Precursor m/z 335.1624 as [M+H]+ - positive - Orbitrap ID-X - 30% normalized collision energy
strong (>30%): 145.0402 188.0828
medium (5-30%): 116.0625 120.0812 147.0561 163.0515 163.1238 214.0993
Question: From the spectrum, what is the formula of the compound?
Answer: C18H18N6O
Question: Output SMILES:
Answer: C(=O)(c1ccccc1-n1cnnn1)N1CCN(c2ccccc2)CC1
